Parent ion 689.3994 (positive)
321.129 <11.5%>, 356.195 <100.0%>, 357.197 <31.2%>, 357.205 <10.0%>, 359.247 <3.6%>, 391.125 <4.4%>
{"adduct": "[2M+Na]+", "formula": "C18H27N3O3", "fragments": "356.195 C18H27N3NaO3+", "instrument": "Bruker timsTOF Pro 2", "collision_energy": "20 eV", "ccs": "255.2"}
